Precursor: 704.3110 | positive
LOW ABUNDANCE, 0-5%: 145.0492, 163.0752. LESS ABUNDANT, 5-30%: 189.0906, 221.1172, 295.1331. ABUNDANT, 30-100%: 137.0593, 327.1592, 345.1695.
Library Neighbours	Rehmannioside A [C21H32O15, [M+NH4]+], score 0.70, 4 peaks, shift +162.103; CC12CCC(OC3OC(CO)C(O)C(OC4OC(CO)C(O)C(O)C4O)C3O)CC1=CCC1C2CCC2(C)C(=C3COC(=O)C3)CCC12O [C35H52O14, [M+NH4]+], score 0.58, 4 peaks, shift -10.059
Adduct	[M+NH4]+
Formula	C32H46O16
Class	Lignan glycosides
Smiles	COc1cc(CC(COC2OC(CO)C(O)C(O)C2O)C(COC2OC(CO)C(O)C(O)C2O)Cc2ccc(O)c(OC)c2)ccc1O
Name	Secoisolariciresinol diglucoside
Instrument	Orbitrap ID-X
Collision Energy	15% (normalized)
